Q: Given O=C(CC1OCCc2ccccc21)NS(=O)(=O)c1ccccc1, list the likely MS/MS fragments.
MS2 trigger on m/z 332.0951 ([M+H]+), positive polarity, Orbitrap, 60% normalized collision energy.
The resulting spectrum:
133.0644: 100
115.0538: 8
105.0695: 43
103.0538: 6
98.0960: 11
91.0538: 23
79.0538: 9
55.0176: 6
